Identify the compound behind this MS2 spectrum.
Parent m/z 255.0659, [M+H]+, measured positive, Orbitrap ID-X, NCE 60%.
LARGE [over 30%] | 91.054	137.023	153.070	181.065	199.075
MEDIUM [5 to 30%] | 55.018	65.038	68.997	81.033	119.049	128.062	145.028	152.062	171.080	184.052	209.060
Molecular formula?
C15H10O4
Class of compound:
Phenylpropanoids and polyketides / Aurone flavonoids
Give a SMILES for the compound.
Oc1ccc(C=C2Oc3cc(O)ccc3C2=O)cc1
Assigned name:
Hispidol
Reported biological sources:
Retama raetam, Glycine max
